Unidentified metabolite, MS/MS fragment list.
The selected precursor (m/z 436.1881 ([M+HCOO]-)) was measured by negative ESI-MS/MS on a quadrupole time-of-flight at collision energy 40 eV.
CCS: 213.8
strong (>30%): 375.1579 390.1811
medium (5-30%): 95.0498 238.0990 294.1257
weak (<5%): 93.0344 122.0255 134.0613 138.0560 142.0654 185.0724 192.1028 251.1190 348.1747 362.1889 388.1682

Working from [M+HCOO]-: M = 436.1881 - 44.9982 = 391.1899 Da.
Considering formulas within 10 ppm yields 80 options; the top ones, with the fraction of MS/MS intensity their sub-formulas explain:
C23H25N3O3 +0.8 ppm, 100%
C16H25N9OS -1.0 ppm, 100%
C20H26FN3O4 -2.1 ppm, 100%
C17H26N7O2P +3.4 ppm, 100%
Rather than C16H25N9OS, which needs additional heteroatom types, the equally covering C23H25N3O3 is selected (+0.8 ppm, RDBE 13).
The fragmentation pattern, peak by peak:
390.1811 C23H24N3O3-, loss of formic acid from the adduct (CH2O2)
294.1257 C17H16N3O2-, loss of C7H10O3
238.0990 C14H12N3O-, loss of C10H14O4
192.1028 C11H14NO2-, loss of C13H12N2O3
185.0724 C11H9N2O-, loss of C13H17NO4
138.0560 C7H8NO2-, loss of C17H18N2O3
95.0498 C6H7O-, loss of C18H19N3O4
Fragment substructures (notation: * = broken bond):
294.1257 *C(=O)NC1CCN(C(=O)c2cc3ccccc3nc2C)CC1
185.0724 *N(*)C(=O)c1cc2ccccc2nc1C
138.0560 *NC(=O)c1cc(C)oc1C
95.0498 *c1cc(C)oc1C
Best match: 2,5-dimethyl-N-[1-(2-methylquinoline-3-carbonyl)piperidin-4-yl]furan-3-carboxamide (C23H25N3O3), SMILES Cc1cc(C(=O)NC2CCN(C(=O)c3cc4ccccc4nc3C)CC2)c(C)o1
